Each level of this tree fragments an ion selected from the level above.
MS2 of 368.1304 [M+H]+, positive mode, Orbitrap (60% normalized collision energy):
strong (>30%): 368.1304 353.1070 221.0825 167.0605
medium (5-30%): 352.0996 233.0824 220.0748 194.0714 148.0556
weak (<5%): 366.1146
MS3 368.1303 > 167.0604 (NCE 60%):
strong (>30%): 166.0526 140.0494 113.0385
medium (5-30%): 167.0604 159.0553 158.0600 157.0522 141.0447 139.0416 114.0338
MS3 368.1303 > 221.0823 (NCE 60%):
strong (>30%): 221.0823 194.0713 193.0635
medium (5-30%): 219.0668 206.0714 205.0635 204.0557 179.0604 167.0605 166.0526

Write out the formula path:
C22H15FN5+ -(C9H6FN)-> C13H9N4+
Question: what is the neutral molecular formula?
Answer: C22H14FN5
Question: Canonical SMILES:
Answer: c12cc(F)ccc1[nH]c(C)c2-c1nc2c3cccnc3c3ncccc3c2[nH]1
